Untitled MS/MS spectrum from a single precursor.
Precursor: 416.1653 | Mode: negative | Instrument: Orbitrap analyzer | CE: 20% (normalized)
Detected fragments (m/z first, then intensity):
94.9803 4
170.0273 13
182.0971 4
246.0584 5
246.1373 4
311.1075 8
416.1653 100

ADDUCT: [M-H]-
FORMULA: C21H27N3O4S
SMILES: CC1CN(CCNC(=O)c2cccc(S(=O)(=O)N(C)c3ccccc3)c2)CCO1
